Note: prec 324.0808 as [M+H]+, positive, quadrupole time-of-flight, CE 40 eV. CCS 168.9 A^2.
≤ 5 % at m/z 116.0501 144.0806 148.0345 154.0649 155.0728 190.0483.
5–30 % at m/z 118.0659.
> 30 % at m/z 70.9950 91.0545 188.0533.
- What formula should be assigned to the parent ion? C17H14N3O2S+
- Which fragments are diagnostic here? 91.0545 = benzyl/tropylium
- Which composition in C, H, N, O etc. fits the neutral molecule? C17H13N3O2S
- Present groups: benzene ring; pyridine; thiazole
- Predicted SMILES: O=c1oc2cccnc2n1Cc1csc(Cc2ccccc2)n1
